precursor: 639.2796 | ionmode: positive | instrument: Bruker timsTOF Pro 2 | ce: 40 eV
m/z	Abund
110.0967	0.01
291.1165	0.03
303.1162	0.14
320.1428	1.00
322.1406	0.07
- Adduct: [2M+H]+
- So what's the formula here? C16H21N3O2S
- What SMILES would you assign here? CC1CCCN(S(=O)(=O)c2cccc3cccnc23)C1CN
